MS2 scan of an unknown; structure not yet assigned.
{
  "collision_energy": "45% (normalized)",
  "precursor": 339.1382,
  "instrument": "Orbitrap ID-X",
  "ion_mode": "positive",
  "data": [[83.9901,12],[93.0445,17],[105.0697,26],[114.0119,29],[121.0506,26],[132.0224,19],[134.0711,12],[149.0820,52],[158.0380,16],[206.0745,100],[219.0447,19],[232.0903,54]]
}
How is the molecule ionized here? [M+H]+. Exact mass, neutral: 338.1314. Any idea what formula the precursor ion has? C17H19N6S+. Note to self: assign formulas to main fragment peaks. 219.0447 C8H7N6S+, 105.0697 C8H9+, 93.0445 C5H5N2+. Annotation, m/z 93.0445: C5H5N2+. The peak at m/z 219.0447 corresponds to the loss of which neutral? C9H12. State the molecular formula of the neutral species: C17H18N6S. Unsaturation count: 12. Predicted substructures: benzene ring; pyrazole. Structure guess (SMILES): CCn1nc(C)cc1-c1nn2c(Cc3ccccc3C)nnc2s1.
